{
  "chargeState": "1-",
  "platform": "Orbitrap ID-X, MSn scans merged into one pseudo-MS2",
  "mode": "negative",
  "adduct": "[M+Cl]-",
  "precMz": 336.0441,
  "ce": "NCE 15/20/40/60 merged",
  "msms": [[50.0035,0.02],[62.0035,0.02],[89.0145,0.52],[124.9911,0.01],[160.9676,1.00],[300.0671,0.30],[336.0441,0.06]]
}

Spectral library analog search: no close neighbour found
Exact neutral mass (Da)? 301.0749
Formulas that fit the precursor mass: C13H17Cl2N3O (-0.6 ppm), C9H20NO6PS (-0.7 ppm), C11H12F5NO3 (+3.2 ppm), C13H13F2NO5 (-4.9 ppm); 26 CHNOPSFCl formulas within 5 ppm
Neutral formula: C13H17Cl2N3O
Fragment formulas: 300.0671 C13H16Cl2N3O-, 160.9676 C5H3Cl2N2-, 89.0145 C5HN2-
Annotated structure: O=C(Nc1cc(Cl)nc(Cl)c1)NC1CCCCCC1
